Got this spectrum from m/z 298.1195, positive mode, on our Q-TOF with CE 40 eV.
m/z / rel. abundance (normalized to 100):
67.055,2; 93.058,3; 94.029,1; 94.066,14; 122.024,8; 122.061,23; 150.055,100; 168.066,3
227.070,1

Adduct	[M+H]+
Neutral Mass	297.1113
Formula	C16H15N3O3
Groups	methoxy, benzene ring
Smiles	COc1cccc(-c2noc(-c3coc(C4CCC4)n3)n2)c1
Name	5-(2-cyclobutyl-1,3-oxazol-4-yl)-3-(3-methoxyphenyl)-1,2,4-oxadiazole
